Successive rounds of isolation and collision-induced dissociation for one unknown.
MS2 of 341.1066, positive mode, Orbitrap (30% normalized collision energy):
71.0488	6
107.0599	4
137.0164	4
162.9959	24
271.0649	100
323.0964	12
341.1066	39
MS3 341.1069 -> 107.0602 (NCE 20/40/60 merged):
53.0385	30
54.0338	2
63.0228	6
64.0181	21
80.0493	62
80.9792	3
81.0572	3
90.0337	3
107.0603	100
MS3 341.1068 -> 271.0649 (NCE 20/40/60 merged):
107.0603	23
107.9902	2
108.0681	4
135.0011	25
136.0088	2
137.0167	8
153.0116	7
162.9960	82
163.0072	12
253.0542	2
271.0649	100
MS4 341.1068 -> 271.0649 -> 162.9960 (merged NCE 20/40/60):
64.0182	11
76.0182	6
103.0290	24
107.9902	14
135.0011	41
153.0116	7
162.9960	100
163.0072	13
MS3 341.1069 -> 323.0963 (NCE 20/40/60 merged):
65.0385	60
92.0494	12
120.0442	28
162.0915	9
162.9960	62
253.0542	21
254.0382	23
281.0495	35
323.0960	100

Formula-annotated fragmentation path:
C17H17N4O2S+ -(C11H10N2O2S)-> C6H7N2+
C17H17N4O2S+ -(C4H6O)-> C13H11N4OS+ -(C6H8N2)-> C7H3N2OS+
C17H17N4O2S+ -(H2O)-> C17H15N4OS+
Adduct: [M+H]+
Formula: C17H16N4O2S
Smiles: CCCC(=O)Nc1ccc(NC(=O)c2ccc3nsnc3c2)cc1
